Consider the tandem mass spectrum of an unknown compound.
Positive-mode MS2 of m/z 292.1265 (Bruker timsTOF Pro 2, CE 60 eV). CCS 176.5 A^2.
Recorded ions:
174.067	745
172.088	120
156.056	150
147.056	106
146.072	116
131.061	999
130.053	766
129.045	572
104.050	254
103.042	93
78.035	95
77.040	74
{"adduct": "[M+H]+", "neutral_mass": "291.1183", "precursor_ion": "C15H16F2N3O+", "fragments": "174.067 C9H8N3O+", "formula": "C15H15F2N3O", "rdbe": "9", "groups": "amide, pyridine", "smiles": "O=C(NC1CCC(F)(F)CC1)c1cnc2cnccc2c1"}
